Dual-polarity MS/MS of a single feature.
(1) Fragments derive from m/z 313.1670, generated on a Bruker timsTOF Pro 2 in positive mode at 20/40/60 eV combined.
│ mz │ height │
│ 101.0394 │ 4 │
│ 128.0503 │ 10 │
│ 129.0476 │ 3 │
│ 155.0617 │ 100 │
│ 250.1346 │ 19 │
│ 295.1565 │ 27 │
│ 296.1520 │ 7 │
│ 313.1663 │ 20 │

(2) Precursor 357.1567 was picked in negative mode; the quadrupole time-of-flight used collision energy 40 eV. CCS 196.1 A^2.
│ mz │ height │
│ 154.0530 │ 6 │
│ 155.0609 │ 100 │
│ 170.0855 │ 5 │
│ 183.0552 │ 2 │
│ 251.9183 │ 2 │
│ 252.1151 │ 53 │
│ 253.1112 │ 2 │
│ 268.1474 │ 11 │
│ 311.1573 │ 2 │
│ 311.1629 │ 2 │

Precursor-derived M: 312.1597 from 313.1670 as [M+H]+; 312.1585 from 357.1567 as [M+HCOO]-.
What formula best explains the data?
C17H20N4O2
Identify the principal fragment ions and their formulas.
from the [M+HCOO]- precursor, 268.1474 C16H18N3O-; 252.1151 C15H14N3O-; 170.0855 C11H10N2-; 155.0609 C10H7N2-
Compound:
2-{1-[(1-cyanoindolizin-2-yl)methyl]-3-hydroxypiperidin-3-yl}acetamide
Please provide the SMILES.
N#Cc1c(CN2CCCC(O)(CC(N)=O)C2)cn2ccccc12
